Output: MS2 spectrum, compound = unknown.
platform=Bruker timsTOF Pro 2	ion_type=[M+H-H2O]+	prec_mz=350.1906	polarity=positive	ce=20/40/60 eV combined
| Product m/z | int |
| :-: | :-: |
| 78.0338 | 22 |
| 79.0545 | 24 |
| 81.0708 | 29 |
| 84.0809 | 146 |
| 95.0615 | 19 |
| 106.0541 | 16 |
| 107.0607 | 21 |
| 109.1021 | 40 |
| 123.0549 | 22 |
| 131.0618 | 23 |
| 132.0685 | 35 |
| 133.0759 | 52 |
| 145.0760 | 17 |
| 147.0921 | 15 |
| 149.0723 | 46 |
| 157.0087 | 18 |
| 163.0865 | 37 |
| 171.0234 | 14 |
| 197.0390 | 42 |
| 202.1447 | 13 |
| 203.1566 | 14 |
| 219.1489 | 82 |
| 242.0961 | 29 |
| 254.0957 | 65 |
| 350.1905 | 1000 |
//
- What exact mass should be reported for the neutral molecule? 367.1930
- Precursor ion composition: C18H28N3O2S+
- What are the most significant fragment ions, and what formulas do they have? 254.0957 C11H16N3O2S+; 219.1489 C13H19N2O+; 109.1021 C8H13+; 84.0809 C5H10N+
- m/z 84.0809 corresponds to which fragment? C5H10N+
- Product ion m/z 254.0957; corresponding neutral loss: C7H12
- Key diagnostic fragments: 84.0809 = tetrahydropyridinium (piperidine type)
- Assigned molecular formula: C18H29N3O3S
- How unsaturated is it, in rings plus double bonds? 6
- Contained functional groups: alcohol; aniline nitrogen; sulfonamide; pyridine; piperidine
- Compound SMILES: CC(C)C(O)C1(CNc2ccc(S(=O)(=O)N3CCCCC3)cn2)CC1
- What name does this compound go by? 2-methyl-1-[1-({[5-(piperidine-1-sulfonyl)pyridin-2-yl]amino}methyl)cyclopropyl]propan-1-ol
